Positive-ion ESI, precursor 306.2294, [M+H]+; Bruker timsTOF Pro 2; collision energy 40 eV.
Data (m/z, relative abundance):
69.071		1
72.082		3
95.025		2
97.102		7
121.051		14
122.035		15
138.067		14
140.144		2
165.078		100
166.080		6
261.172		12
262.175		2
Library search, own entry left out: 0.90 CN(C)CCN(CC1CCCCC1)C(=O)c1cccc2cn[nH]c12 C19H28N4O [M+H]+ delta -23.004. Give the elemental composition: C16H27N5O. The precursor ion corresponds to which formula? C16H28N5O+. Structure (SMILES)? CN(C)CCN(CC1CCCCC1)C(=O)c1cncnc1N.
